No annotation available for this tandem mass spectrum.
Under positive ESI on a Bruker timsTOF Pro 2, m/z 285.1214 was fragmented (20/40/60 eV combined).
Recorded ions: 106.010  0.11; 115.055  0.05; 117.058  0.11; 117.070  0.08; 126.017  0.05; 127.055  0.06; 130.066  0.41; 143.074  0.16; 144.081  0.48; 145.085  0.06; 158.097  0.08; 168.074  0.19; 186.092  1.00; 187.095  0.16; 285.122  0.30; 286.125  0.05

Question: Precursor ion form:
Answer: [M+H]+
Question: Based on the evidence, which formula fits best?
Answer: C14H15F3N2O
Question: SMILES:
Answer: O=C(CCCc1c[nH]c2ccccc12)NCC(F)(F)F
